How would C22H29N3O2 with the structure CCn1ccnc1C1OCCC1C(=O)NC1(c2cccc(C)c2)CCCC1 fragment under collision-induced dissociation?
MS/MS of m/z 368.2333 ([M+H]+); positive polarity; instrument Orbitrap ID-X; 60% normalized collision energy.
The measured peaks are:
- 67.0539,14 (C5H7+)
- 69.0331,8 (C4H5O+)
- 105.0695,100 (C8H9+)
- 125.0707,8 (C6H9N2O+)
- 137.1070,8 (C8H13N2+)
- 149.1073,7 (C9H13N2+)
- 167.1174,16 (C9H15N2O+)
- 193.0968,23 (C10H13N2O2+)
